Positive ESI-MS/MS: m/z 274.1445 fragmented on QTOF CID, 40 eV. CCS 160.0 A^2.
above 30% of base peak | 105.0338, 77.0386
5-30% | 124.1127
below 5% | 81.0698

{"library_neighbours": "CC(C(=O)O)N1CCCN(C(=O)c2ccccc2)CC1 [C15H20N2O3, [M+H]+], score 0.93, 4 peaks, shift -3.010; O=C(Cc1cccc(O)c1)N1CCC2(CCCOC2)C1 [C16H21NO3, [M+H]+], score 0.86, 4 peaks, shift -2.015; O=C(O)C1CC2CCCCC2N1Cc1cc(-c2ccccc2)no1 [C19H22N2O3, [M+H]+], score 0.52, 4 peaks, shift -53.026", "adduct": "[M+H]+", "formula": "C16H19NO3", "diagnostic_ions": "105.0338 = benzoyl; 77.0386 = phenyl", "groups": "carboxylic acid; amide; benzene ring; pyrrolidine", "smiles": "C(=O)(O)C1CC2CCCCC2N1C(=O)c1ccccc1"}
